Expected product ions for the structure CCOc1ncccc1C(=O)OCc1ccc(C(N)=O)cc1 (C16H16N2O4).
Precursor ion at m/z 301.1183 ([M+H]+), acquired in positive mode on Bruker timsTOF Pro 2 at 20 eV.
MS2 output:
106.0655 10
122.0236 3
134.0604 100
162.0917 17
255.0772 3
273.0874 2
301.1193 2
CCS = 171.8
